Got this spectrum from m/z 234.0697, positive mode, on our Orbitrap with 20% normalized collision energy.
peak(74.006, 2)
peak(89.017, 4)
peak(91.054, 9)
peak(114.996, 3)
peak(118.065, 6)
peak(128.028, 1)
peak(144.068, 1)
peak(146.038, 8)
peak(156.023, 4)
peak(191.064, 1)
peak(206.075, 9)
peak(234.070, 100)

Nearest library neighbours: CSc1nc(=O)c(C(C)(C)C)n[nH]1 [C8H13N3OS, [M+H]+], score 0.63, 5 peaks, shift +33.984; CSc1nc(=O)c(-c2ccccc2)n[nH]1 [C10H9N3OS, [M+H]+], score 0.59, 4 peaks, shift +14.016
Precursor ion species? [M+H]+
Exact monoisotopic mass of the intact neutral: 233.0623
Which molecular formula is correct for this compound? C11H11N3OS
Which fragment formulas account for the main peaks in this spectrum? 206.075 C10H12N3S+, 156.023 C5H6N3OS+, 91.054 C7H7+
Structure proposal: CSc1nc(=O)c(Cc2ccccc2)n[nH]1
